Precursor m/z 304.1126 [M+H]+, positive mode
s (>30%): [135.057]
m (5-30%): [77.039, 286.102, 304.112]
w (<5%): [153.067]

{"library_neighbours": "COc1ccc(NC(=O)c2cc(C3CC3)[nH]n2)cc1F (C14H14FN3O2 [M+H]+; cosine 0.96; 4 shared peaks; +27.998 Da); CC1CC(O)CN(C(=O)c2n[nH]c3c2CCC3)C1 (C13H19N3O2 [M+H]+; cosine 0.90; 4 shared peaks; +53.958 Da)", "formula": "C15H17N3O2S", "smiles": "COc1cc(SC)ccc1NC(=O)c1cc(C2CC2)[nH]n1", "instrument": "Bruker timsTOF Pro 2", "collision_energy": "20/40/60 eV combined", "ccs": "173.8"}
